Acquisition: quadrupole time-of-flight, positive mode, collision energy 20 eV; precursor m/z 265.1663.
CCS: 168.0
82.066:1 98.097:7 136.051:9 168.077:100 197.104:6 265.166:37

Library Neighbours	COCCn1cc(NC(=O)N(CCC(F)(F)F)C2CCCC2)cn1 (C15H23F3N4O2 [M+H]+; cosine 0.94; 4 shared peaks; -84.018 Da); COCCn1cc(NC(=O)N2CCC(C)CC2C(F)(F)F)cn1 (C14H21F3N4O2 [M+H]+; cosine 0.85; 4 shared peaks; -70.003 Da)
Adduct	[M+H]+
Neutral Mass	264.1586
Formula	C13H20N4O2
Precursor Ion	C13H21N4O2+
Neutral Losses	C5H8 (isoprene (C5H8)) to 197.104
Smiles	COCCn1cc(NC(=O)N2CC=C(C)CC2)cn1
